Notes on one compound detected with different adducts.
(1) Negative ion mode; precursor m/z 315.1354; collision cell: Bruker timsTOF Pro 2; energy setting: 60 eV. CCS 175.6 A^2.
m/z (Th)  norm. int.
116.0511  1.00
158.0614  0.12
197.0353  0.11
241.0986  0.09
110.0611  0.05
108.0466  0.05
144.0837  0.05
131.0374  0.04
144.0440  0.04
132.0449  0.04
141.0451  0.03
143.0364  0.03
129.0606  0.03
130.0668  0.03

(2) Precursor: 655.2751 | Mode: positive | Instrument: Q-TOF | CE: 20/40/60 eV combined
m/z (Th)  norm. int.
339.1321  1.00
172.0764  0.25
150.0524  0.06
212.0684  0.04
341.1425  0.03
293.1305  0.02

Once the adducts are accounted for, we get 316.1427 from 315.1354 as [M-H]-, 316.1429 from 655.2751 as [2M+Na]+.
Formula: C17H20N2O4
Fragments: from the [2M+Na]+ precursor, 339.1321 C17H20N2NaO4+, 172.0764 C11H10NO+, 150.0524 C6H9NNaO2+
Smiles: CCn1cc(C(=O)N2CCCC(O)(C(=O)O)C2)c2ccccc21
